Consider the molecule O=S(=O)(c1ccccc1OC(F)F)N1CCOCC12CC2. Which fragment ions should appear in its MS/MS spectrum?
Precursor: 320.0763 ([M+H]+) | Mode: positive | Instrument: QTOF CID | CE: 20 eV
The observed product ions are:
mz 320.0767 intens 100 = C13H16F2NO4S+
mz 112.0763 intens 36 = C6H10NO+
mz 96.0813 intens 32 = C6H10N+
mz 113.0838 intens 23 = C6H11NO+
mz 128.0719 intens 17
mz 206.9936 intens 16 = C7H5F2O3S+
mz 230.0287 intens 14
mz 183.0115 intens 6 = C8H7O3S+
mz 256.0418 intens 6
mz 100.0760 intens 6 = C5H10NO+
mz 68.0496 intens 6 = C4H6N+
mz 70.0660 intens 5 = C4H8N+
